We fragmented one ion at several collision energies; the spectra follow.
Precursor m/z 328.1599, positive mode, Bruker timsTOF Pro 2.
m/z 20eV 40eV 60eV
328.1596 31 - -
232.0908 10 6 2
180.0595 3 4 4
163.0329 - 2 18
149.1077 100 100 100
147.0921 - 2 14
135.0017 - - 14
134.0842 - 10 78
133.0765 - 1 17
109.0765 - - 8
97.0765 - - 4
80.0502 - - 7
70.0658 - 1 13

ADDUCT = [M+H]+
FORMULA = C17H21N5S
NAME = 2-(1-{2-ethylthieno[2,3-d]pyrimidin-4-yl}pyrrolidin-2-yl)-4,5-dimethyl-1H-imidazole
SMILES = CCc1nc(N2CCCC2c2nc(C)c(C)[nH]2)c2ccsc2n1
